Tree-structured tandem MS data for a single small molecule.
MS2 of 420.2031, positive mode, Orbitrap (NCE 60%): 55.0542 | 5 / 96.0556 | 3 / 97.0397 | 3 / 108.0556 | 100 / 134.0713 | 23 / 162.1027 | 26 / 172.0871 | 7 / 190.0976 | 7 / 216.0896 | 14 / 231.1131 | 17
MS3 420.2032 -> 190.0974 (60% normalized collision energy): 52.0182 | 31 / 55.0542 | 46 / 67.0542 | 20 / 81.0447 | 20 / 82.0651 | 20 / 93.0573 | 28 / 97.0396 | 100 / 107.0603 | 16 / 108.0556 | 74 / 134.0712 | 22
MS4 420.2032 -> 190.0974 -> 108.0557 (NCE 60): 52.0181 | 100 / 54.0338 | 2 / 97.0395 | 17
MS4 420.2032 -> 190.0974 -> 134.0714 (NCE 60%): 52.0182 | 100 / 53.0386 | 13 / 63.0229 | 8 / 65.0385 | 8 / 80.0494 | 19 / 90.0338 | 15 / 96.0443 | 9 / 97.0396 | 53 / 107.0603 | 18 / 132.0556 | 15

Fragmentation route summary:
C23H26N5O3+ -(C13H14N2O2)-> C10H12N3O+ -(C5H6O)-> C5H6N3+
C23H26N5O3+ -(C13H14N2O2)-> C10H12N3O+ -(C3H4O)-> C7H8N3+
In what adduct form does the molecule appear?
[M+H]+
What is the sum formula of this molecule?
C23H25N5O3
SMILES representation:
COc1cc(OC)cc(-c2cccc(NC(=O)C3CCN(c4cnccn4)CC3)n2)c1
